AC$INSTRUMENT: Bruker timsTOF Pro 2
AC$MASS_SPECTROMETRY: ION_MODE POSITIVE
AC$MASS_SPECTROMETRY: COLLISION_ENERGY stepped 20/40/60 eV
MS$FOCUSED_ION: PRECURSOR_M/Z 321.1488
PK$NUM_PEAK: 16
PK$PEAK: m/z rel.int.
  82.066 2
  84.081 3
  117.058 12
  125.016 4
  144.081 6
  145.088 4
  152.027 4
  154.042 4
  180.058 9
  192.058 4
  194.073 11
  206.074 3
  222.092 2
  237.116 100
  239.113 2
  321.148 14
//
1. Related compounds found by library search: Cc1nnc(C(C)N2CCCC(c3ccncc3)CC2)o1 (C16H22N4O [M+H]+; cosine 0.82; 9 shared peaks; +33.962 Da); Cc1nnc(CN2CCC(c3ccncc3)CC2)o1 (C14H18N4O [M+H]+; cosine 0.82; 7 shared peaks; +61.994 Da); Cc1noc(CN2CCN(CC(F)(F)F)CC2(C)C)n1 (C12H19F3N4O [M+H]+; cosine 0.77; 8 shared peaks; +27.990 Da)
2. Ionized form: [M+H]+
3. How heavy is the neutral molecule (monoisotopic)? 320.1404
4. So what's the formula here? C16H21ClN4O
5. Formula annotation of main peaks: 237.116 C13H18ClN2+; 194.073 C11H13ClN+; 180.058 C10H11ClN+; 144.081 C10H10N+; 117.058 C8H7N+
6. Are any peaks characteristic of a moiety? 125.016 = chlorobenzyl
7. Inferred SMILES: Cc1nnc(CN2CCCN(c3cccc(Cl)c3C)CC2)o1
8. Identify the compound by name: 1-(3-chloro-2-methylphenyl)-4-[(5-methyl-1,3,4-oxadiazol-2-yl)methyl]-1,4-diazepane
